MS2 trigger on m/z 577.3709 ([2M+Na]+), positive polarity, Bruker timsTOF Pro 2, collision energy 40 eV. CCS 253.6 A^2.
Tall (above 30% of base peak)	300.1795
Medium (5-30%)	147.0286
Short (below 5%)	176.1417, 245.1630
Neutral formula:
C14H23N5O
Major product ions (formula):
300.1795 C14H23N5NaO+, 176.1417 C10H19NNa+, 147.0286 C4H4N4NaO+
Structure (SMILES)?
CC(C)C1N(C(=O)Nc2cn(C)nn2)CC12CCCC2
